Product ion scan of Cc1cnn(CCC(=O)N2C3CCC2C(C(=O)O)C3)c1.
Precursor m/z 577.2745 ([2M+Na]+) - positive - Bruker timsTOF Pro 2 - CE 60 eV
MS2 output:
TALL, >30% | 177.0650, 218.0796 [C10H13NNaO3+], 300.1323 [C14H19N3NaO3+]
MEDIUM, 5-30% | 164.0694 [C7H11NNaO2+]
SHORT, <5% | 137.0731, 146.0586 [C7H9NNaO+]
CCS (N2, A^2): 227.3
